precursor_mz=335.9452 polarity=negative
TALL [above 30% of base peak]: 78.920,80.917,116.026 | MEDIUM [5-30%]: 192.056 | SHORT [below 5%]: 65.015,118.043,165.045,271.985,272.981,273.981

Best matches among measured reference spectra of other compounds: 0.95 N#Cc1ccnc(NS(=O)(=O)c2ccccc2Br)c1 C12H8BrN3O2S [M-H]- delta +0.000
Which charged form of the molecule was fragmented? [M-H]-
Neutral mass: 336.9521
Which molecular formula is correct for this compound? C12H8BrN3O2S
Can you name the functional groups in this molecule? nitrile, sulfonamide, benzene ring, pyridine, aryl bromide
SMILES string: N#Cc1cccnc1NS(=O)(=O)c1ccccc1Br
Instrument: Bruker timsTOF Pro 2
Energy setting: 40 eV
Collision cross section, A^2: 159.6
